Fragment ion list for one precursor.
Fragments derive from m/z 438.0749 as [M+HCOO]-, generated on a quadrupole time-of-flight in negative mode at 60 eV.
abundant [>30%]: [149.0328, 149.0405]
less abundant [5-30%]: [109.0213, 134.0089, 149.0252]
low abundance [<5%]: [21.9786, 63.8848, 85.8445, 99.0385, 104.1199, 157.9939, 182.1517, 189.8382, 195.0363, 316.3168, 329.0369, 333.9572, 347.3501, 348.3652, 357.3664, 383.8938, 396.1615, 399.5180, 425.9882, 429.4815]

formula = C15H15F4N3O3S
name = 3-(4-fluorophenyl)-4-{[1-methyl-3-(trifluoromethyl)-1H-pyrazol-4-yl]sulfonyl}morpholine
smiles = Cn1cc(S(=O)(=O)N2CCOCC2c2ccc(F)cc2)c(C(F)(F)F)n1
